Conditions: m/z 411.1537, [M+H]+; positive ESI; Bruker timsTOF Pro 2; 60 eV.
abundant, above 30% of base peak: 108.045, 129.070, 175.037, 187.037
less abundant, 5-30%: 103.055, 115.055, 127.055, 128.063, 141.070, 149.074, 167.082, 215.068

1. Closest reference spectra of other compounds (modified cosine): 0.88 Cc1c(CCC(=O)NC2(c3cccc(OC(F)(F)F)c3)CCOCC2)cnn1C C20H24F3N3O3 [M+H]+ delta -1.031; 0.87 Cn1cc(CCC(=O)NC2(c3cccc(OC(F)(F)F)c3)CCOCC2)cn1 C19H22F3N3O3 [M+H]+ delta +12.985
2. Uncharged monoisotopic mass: 410.1453
3. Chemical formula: C20H21F3N2O4
4. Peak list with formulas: 215.068 C11H10F3O+, 187.037 C9H6F3O+, 175.037 C8H6F3O+, 167.082 C8H11N2O2+, 129.070 C10H9+, 128.063 C10H8+
5. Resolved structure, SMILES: O=C(CCc1ccc(=O)[nH]c1)NC1(c2cccc(OC(F)(F)F)c2)CCOCC1
